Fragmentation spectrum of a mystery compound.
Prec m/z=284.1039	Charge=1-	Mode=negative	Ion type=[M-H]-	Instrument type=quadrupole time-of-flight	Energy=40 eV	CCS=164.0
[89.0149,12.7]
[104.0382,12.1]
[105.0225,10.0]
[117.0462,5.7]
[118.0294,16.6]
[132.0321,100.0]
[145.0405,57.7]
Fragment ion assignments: 145.0405 C8H5N2O-, 132.0321 C7H4N2O-, 118.0294 C7H4NO-, 117.0462 C7H5N2-, 105.0225 C6H3NO-, 104.0382 C6H4N2-, 89.0149 C5HN2-. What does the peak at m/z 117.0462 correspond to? C7H5N2-. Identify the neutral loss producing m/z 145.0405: C7H9NO2. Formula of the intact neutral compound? C15H15N3O3. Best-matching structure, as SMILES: c1(=O)c(C#N)c(C)ccn1CC(=O)N(C)Cc1ccco1.
